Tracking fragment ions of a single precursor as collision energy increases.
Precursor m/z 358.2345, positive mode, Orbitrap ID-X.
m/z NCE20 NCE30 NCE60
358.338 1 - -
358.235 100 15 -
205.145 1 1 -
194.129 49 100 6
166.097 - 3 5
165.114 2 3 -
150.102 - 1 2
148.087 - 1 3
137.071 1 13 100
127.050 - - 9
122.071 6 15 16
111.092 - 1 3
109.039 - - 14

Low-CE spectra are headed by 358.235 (C18H28N7O+); high-CE spectra are headed by 137.071 (C7H9N2O+).
{"adduct": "[M+H]+", "fragments": "194.129 C10H16N3O+, 137.071 C7H9N2O+, 122.071 C6H8N3+, 109.039 C5H5N2O+", "formula": "C18H27N7O", "smiles": "c1(C(=O)NCCCN2CCN(c3ncccn3)CC2)cc(C)nn1CC"}
